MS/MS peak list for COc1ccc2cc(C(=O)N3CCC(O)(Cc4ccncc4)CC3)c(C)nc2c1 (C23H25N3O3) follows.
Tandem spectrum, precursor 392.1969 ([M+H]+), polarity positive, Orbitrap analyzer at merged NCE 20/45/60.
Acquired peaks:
**big peaks, over 30%** 94.0649 172.0758 200.0705 392.1963
**mid-size peaks, 5 to 30%** 145.0649 202.0863 299.1393
**small peaks, up to 5%** 157.0523
